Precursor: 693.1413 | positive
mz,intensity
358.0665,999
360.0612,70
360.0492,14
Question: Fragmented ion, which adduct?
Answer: [2M+Na]+
Question: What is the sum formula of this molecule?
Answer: C15H17N3O2S2
Question: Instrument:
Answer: Bruker timsTOF Pro 2
Question: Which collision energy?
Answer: 40 eV
Question: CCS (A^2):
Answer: 248.6
